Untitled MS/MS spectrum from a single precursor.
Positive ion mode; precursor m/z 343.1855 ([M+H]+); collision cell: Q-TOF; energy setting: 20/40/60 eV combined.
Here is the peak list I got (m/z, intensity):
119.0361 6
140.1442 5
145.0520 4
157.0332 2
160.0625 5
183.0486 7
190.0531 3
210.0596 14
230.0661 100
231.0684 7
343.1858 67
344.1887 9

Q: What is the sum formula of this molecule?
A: C15H21F3N6
Q: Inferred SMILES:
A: CCC1CCCCN1CCNc1nc(C(F)(F)F)nc2[nH]cnc12
